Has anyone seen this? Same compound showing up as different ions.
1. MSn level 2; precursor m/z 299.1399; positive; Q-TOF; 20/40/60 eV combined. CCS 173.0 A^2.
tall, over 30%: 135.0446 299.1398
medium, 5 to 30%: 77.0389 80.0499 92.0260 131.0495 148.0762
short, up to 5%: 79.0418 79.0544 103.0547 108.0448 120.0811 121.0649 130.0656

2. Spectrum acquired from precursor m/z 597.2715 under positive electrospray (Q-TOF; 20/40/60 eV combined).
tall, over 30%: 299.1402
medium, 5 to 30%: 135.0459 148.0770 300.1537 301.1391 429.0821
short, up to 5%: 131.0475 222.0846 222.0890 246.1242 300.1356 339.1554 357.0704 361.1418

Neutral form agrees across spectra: 298.1326 from 299.1399 as [M+H]+, 298.1321 from 597.2715 as [2M+H]+.
Molecular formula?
C17H18N2O3
Product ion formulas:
from the [M+H]+ precursor, 148.0762 C9H10NO+, 135.0446 C8H7O2+, 92.0260 C6H4O+, 80.0499 C5H6N+, 77.0389 C6H5+
Enter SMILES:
C(=O)(NC1CCOC1c1cccnc1)c1ccccc1OC
Proposed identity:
2-methoxy-N-[(2R,3S)-2-(pyridin-3-yl)oxolan-3-yl]benzamide
